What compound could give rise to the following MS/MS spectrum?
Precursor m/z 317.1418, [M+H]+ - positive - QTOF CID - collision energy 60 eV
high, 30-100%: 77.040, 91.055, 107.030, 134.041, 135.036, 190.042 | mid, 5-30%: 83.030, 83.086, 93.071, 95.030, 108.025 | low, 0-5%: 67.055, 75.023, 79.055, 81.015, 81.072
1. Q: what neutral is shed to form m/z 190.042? C7H13NO
2. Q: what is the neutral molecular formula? C16H17FN4O2
3. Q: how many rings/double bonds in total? 10
4. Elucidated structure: O=C(NC12CCCC1OCC2)c1cnn(-c2ccc(F)cc2)n1
